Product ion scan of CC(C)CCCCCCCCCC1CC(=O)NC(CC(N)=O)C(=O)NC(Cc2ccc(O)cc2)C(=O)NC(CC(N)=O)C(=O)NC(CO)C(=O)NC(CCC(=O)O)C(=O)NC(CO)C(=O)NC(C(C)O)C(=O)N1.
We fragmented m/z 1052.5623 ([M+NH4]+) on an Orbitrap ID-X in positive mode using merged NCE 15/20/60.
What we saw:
     Ion m/z           RA   assignment
     74.0598           23
     84.0440           33
     91.0541           31        C7H7+
    107.0490           22       C7H7O+
    136.0755          100     C8H10NO+
    188.0703           33
    198.2217          100
    233.0921           28
